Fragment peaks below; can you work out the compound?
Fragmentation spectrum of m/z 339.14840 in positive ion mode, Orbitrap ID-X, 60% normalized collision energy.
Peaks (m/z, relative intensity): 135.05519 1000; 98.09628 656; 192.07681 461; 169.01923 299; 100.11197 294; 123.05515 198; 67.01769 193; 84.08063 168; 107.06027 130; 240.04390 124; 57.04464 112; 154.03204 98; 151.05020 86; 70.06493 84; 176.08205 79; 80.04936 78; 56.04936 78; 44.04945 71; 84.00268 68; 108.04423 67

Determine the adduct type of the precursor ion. [M+H]+
Mass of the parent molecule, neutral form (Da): 338.1413
Formula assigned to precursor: C15H23N4O3S+
Peak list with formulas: 240.04390 C9H10N3O3S+; 169.01923 C7H7NO2S+; 100.11197 C6H14N+; 98.09628 C6H12N+; 84.08063 C5H10N+
Telltale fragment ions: 84.08063 = tetrahydropyridinium (piperidine type)
Predicted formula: C15H22N4O3S
RDBE: 7
Substructures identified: sulfonamide; piperidine
Identify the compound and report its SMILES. Cc1nnc(-c2c(C)[nH]c(C)c2S(=O)(=O)N2CCCC(C)C2)o1
